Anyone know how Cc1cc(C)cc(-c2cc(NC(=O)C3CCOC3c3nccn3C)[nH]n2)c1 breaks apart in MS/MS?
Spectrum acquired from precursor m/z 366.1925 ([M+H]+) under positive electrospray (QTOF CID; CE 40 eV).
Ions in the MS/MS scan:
83.061	102
111.056	202
123.092	162
133.077	262
135.092	254
149.072	129
153.103	459
161.072	276
179.082	999
188.119	114
214.098	298
266.130	320
Collision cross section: 198.4
